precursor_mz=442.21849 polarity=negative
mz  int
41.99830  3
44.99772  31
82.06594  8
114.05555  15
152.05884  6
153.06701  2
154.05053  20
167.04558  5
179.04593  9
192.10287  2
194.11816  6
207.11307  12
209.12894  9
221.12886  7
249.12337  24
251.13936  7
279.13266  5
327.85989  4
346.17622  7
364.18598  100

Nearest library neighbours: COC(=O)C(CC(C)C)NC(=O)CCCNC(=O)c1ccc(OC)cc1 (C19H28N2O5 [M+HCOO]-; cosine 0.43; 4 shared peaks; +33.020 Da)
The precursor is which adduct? [M+HCOO]-
Candidate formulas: C12H28FN9O5 (+1.4 ppm), C19H31N3O6 (-2.5 ppm), C12H31N9O4S (-4.2 ppm); 27 CHNOPSFCl formulas within 5 ppm
Anyone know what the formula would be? C19H31N3O6
Major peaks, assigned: 364.18598 C18H26N3O5-; 249.12337 C13H17N2O3-; 209.12894 C11H17N2O2-; 207.11307 C11H15N2O2-; 154.05053 C7H8NO3-; 114.05555 C5H8NO2-; 82.06594 C5H8N-; 44.99772 CHO2-
Which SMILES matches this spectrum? N(C(=O)C1OC1C(=O)NCCC)C(C(=O)N1CCCC1C(=O)OC)C(C)CC
Which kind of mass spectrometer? Orbitrap ID-X, MSn scans merged into one pseudo-MS2
Collision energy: merged NCE 15/20/40/60
